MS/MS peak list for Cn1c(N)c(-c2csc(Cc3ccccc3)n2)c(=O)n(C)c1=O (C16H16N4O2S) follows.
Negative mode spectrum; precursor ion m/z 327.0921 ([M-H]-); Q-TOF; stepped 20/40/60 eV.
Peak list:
{94.9842 2, 95.9918 25, 125.0177 2, 153.0131 4, 195.0108 26, 210.0344 5, 213.0495 28, 270.0711 3, 293.1044 2, 327.0928 100}
Ion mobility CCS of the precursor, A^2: 180.5
